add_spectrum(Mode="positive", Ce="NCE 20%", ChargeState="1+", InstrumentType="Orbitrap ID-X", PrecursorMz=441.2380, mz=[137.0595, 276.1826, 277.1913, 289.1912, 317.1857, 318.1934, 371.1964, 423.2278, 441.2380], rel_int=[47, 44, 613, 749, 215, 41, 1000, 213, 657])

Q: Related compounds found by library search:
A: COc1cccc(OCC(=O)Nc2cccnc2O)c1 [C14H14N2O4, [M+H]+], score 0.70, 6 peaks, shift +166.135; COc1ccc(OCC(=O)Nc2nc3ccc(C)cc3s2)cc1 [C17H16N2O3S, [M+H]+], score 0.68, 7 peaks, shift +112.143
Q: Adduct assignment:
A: [M+H]+
Q: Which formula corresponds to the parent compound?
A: C25H32N2O5
Q: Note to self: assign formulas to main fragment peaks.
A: 423.2278 C25H31N2O4+; 371.1964 C21H27N2O4+; 317.1857 C18H25N2O3+; 289.1912 C17H25N2O2+; 277.1913 C16H25N2O2+
Q: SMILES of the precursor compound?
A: COc1cccc(OCC(=O)Nc2ccc3c(c2)N(CCC(C)C)C(=O)C(C)(C)CO3)c1
